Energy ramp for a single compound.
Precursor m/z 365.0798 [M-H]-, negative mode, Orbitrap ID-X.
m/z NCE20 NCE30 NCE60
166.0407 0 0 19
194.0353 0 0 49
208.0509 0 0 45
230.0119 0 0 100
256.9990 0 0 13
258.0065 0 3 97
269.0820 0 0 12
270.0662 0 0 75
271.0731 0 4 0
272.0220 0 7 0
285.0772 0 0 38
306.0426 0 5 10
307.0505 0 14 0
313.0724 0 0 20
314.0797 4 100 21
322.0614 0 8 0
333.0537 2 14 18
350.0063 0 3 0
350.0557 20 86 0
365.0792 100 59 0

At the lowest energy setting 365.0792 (C19H14ClN4O2-) is the base peak; at the highest, 230.0119 (C11H5ClN3O-) is.
Formula: C19H15ClN4O2
Class: Organoheterocyclic compounds > Indoles and derivatives > Pyridoindoles
Smiles: COc1c(Cl)cc2c([nH]c3cnccc32)c1NC(=O)c1cccnc1C
